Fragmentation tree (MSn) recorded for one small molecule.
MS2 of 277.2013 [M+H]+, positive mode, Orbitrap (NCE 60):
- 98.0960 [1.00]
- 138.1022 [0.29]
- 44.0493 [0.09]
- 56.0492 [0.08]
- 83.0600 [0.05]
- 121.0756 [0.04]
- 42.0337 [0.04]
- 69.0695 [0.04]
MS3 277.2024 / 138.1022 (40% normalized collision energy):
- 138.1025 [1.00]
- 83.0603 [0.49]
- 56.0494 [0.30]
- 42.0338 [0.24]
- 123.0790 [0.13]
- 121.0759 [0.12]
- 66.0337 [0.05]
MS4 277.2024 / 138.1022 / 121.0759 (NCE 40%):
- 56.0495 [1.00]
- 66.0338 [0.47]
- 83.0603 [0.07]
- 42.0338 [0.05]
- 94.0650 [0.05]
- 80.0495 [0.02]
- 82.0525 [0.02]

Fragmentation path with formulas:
C15H25N4O+, minus C8H13NO gives C7H12N3+, minus H3N gives C7H9N2+
- Formula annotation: C15H24N4O
- Structure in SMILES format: CCc1nc(C)cc(NCC2CCN(C(C)=O)CC2)n1
- Exam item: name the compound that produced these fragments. 1-(4-{[(2-ethyl-6-methylpyrimidin-4-yl)amino]methyl}piperidin-1-yl)ethan-1-one
